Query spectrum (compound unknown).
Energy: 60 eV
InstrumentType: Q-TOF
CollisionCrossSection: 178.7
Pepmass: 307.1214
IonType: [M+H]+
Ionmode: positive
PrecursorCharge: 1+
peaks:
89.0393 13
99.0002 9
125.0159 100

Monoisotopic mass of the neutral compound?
306.1135
Which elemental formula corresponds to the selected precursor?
C16H20ClN2O2+
Determine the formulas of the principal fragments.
125.0159 C7H6Cl+, 89.0393 C7H5+
Identify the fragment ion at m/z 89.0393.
C7H5+
Which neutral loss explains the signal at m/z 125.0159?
C9H14N2O2
Fingerprint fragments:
125.0159 = chlorobenzyl
Which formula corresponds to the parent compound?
C16H19ClN2O2
How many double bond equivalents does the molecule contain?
8
Substructures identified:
alcohol; tertiary amine; benzene ring; aryl chloride
Suggested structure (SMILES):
CC(CN1CC(c2cc(CO)on2)C1)c1cccc(Cl)c1
Any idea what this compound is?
(3-{1-[2-(3-chlorophenyl)propyl]azetidin-3-yl}-1,2-oxazol-5-yl)methanol
